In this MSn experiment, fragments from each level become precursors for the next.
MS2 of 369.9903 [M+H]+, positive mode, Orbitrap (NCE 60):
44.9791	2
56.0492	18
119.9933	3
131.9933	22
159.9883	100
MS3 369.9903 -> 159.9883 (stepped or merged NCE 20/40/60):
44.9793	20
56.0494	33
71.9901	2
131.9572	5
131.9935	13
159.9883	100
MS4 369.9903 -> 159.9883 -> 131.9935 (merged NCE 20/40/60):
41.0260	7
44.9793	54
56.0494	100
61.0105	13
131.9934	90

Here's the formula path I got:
C14H13ClN3OS3+ -(C9H7ClN2S)-> C5H6NOS2+ -(CO)-> C4H6NS2+
Question: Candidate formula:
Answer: C14H12ClN3OS3
Question: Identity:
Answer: N-[4-(4-chlorophenyl)-1,3-thiazol-2-yl]-2-(4,5-dihydro-1,3-thiazol-2-ylsulfanyl)acetamide
Question: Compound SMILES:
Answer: N1=C(SCC(=O)Nc2nc(-c3ccc(Cl)cc3)cs2)SCC1
